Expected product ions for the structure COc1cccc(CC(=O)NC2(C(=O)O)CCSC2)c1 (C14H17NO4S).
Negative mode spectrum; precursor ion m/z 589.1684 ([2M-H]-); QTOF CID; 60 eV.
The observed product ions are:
strong (>30%): 121.066 [C8H9O-] 204.103 [C12H14NO2-] 146.028 [C5H8NO2S-]
medium (5-30%): 102.038 [C4H8NS-]
weak (<5%): 106.043 [C7H6O-]
Collision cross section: 231.2
